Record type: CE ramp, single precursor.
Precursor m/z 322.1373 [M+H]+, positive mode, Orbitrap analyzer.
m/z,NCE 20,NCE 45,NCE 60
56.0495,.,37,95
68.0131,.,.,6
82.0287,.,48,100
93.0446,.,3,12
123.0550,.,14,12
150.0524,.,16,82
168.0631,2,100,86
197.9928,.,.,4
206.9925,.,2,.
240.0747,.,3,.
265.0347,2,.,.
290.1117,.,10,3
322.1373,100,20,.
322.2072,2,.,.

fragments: 168.0631 C6H9F3NO+, 150.0524 C6H7F3N+, 123.0550 C6H7N2O+, 93.0446 C5H5N2+, 56.0495 C3H6N+
formula: C13H18F3N3O3
smiles: COCc1nc(OC)cc(N2CCC(O)(C(F)(F)F)CC2)n1
